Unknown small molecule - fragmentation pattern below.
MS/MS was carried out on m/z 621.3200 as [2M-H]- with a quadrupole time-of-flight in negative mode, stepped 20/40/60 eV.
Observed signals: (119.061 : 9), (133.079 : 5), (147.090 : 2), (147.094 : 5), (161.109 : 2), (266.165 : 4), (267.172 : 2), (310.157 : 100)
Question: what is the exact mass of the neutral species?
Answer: 311.1634
Question: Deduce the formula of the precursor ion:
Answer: C36H41N6O4-
Question: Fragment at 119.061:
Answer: C7H7N2-
Question: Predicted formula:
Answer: C18H21N3O2
Question: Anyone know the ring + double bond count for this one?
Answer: 10
Question: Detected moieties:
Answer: carboxylic acid; tertiary amine; aniline nitrogen; benzene ring; pyridine; piperazine
Question: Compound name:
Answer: 2-[(3-methyl-4-phenylpiperazin-1-yl)methyl]pyridine-3-carboxylic acid
Question: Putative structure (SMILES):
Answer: CC1CN(Cc2ncccc2C(=O)O)CCN1c1ccccc1
